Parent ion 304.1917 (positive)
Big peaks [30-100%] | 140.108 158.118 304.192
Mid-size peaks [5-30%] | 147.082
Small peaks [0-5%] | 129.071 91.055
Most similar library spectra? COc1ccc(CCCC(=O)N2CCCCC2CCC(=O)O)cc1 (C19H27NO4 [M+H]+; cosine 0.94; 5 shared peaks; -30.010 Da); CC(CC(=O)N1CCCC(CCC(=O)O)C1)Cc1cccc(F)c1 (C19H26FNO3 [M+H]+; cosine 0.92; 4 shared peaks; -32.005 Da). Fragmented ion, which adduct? [M+H]+. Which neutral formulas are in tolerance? C11H25N7OS (+1.0 ppm), C18H25NO3 (+3.2 ppm), C16H22FN5 (-4.9 ppm), C12H26N5O2P (+6.6 ppm), C13H23F2N5O (-8.7 ppm); 12 CHNOPSFCl formulas within 10 ppm. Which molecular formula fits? C18H25NO3. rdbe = 7. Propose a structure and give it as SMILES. O=C(O)CCC1CCCCN1C(=O)CCCc1ccccc1. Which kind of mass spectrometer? Bruker timsTOF Pro 2. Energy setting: 20 eV. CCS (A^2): 169.9.
